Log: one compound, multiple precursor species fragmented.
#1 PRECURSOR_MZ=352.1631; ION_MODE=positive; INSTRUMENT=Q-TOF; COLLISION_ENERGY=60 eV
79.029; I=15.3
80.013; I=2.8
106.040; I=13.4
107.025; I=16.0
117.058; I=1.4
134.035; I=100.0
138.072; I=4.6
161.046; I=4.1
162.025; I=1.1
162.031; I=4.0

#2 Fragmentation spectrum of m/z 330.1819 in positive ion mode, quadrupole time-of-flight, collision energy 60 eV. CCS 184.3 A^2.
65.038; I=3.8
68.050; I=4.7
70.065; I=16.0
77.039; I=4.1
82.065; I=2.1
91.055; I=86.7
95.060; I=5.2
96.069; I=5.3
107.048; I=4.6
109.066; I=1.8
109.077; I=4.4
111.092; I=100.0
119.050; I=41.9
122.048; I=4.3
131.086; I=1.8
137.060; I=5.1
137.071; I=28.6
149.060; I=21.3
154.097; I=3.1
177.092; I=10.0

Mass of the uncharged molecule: 329.1739 from 352.1631 as [M+Na]+, 329.1746 from 330.1819 as [M+H]+.
formula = C18H23N3O3
fragments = from the [M+H]+ precursor, 149.060 C9H9O2+, 137.071 C7H9N2O+, 119.050 C8H7O+, 111.092 C6H11N2+, 91.055 C7H7+
smiles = Cc1nn(C)c(C)c1C(=O)NC(C)c1ccc2c(c1)OCCCO2
